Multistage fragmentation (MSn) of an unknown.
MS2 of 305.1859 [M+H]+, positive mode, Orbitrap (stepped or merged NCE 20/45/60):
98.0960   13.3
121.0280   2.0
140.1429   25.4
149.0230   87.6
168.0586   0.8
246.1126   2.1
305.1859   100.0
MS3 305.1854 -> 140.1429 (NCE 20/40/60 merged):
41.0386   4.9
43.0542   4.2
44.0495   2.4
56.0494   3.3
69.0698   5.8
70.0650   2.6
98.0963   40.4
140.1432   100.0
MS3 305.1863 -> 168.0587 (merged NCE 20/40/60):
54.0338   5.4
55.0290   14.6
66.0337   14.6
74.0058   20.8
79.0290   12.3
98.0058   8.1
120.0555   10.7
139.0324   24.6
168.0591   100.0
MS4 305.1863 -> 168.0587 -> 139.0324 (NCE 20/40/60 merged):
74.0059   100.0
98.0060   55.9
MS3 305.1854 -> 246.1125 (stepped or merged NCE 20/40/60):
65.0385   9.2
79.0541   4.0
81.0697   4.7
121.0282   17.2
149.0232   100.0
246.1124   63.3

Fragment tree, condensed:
C17H25N2O3+ -(C8H7NO3)-> C9H18N+
C17H25N2O3+ -(C3H9N)-> C14H16NO3+
Q: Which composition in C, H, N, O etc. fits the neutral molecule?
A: C17H24N2O3
Q: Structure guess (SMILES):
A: C1CC(CNC(=O)c2ccc3c(c2)OCO3)CCN1C(C)C
